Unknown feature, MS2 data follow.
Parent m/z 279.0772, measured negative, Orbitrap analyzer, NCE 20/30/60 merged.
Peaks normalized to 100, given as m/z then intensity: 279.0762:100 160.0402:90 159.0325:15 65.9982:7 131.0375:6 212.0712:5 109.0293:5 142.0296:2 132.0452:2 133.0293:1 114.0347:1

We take [M-H]-, so the intact neutral weighs 279.0772 + 1.0073 = 280.0845 Da.
Candidates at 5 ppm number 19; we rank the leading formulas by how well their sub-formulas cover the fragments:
C16H12N2O3 -1.1 ppm, 100%
C7H14FN6O3P -1.5 ppm, 100%
C8H14ClFN6O2 -2.2 ppm, 97%
C10H13N6O2P +2.6 ppm, 96%
Tied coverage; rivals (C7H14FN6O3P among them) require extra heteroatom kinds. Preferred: C16H12N2O3, -1.1 ppm, RDBE 12.
Identify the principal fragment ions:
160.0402 C9H6NO2-, loss of C7H5NO
159.0325 C9H5NO2-, loss of C7H6NO
131.0375 C8H5NO-, loss of C8H6NO2
109.0293 C6H5O2-, loss of C10H6N2O
Conclusion: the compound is N#CC(=Cc1ccc(O)c(O)c1)C(=O)Nc1ccccc1, formula C16H12N2O3.
